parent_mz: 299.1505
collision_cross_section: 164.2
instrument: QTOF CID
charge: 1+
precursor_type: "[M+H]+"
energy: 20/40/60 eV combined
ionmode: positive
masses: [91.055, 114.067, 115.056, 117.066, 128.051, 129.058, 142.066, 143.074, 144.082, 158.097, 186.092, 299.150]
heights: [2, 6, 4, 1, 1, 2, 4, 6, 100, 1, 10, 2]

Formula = C16H18N4O2
Smiles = Cc1cccc2c(CCC(=O)NC(C)c3ncon3)c[nH]c12
